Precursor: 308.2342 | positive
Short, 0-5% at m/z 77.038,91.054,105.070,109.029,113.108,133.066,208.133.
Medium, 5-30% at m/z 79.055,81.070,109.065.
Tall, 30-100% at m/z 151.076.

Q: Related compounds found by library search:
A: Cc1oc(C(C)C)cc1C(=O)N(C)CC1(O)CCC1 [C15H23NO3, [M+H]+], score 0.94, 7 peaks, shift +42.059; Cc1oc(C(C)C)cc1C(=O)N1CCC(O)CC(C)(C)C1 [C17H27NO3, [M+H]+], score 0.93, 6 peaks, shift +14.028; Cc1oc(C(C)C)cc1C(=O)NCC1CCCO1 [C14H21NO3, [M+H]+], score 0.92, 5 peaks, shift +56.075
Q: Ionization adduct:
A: [M+H]+
Q: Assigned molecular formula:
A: C17H29N3O2
Q: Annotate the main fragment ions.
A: 151.076 C9H11O2+, 109.065 C7H9O+, 81.070 C6H9+
Q: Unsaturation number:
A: 5
Q: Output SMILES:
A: Cc1oc(C(C)C)cc1C(=O)NCCCN1CCN(C)CC1
Q: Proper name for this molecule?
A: 2-methyl-N-[3-(4-methylpiperazin-1-yl)propyl]-5-(propan-2-yl)furan-3-carboxamide
Q: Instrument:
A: Bruker timsTOF Pro 2
Q: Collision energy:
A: 60 eV
Q: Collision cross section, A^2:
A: 180.6
